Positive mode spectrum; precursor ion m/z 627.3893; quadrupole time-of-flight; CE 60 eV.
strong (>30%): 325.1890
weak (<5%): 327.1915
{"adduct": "[2M+Na]+", "formula": "C18H26N2O2", "fragments": "325.1890 C18H26N2NaO2+"}
